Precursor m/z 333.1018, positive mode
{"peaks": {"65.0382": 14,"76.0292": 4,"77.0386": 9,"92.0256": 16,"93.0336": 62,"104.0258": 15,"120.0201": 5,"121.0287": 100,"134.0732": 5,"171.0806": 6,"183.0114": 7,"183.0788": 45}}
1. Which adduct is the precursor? [M+H]+
2. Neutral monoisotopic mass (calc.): 332.0943
3. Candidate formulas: C13H10F2N8O (-0.1 ppm), C15H16N4O3S (+0.6 ppm), C10H20O12 (-2.9 ppm), C10H23Cl2N4O2P (+2.9 ppm), C13H23Cl2FO4 (-3.7 ppm); 79 CHNOPSFCl formulas within 10 ppm
4. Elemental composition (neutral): C15H16N4O3S
5. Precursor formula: C15H17N4O3S+
6. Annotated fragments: 104.0258 C5H2N3+, 92.0256 C4H2N3+, 77.0386 C6H5+
7. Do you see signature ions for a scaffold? 77.0386 = phenyl
8. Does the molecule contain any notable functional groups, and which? amide, sulfone, nitrile, benzene ring, pyrazole
9. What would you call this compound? N-[1-(2-cyanoethyl)-3-methyl-1H-pyrazol-5-yl]-4-methanesulfonylbenzamide
10. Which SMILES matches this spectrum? c1cc(C(=O)Nc2cc(C)nn2CCC#N)ccc1S(C)(=O)=O
11. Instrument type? Bruker timsTOF Pro 2
12. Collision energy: 60 eV
13. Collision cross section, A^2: 185.4
